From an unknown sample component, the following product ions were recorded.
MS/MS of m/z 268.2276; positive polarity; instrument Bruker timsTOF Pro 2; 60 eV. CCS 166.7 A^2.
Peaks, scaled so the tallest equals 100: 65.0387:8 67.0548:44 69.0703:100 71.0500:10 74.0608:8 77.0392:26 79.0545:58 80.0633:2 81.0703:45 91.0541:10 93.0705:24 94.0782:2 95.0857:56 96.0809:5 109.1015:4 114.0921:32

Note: [M+H]+ assumed; M = 268.2276 - 1.0073 = 267.2203 Da.
Against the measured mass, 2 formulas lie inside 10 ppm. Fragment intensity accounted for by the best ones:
C16H29NO2 +1.9 ppm, 92%
C9H26FN7O +7.6 ppm, 15%
Best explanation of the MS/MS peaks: C16H29NO2 (+1.9 ppm, RDBE 3).
How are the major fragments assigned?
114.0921 C6H12NO+, loss of C10H18O
95.0857 C7H11+, loss of C9H19NO2
81.0703 C6H9+, loss of C10H21NO2
79.0545 C6H7+, loss of C10H23NO2
77.0392 C6H5+, loss of C10H25NO2
69.0703 C5H9+, loss of C11H21NO2
67.0548 C5H7+, loss of C11H23NO2
Answer: C16H29NO2, CCC(CC)C1CC(NC(=O)C2CCCC2)CCO1
